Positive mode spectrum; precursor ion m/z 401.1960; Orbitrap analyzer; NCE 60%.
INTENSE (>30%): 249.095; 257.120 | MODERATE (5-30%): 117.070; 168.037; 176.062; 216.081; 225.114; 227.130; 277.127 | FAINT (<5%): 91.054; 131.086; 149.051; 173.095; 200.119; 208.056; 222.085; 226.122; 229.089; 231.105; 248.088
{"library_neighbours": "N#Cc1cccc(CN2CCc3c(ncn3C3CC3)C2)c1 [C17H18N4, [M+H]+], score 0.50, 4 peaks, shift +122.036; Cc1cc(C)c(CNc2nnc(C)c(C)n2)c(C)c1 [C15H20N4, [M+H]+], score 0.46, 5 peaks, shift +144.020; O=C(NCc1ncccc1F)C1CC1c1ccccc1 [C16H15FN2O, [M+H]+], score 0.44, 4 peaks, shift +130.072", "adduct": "[M+H]+", "formula": "C22H23F3N4", "precursor_ion": "C22H24F3N4+", "fragments": "277.127 C14H15F2N4+, 257.120 C14H14FN4+, 249.095 C12H11F2N4+, 225.114 C13H13N4+, 168.037 C7H4F2N3+", "groups": "benzene ring, pyridine, piperidine, trifluoromethyl", "smiles": "FC(F)(F)c1c(N2CCC(c3ccccc3)CC2)ccn2c(CC3CC3)nnc12"}
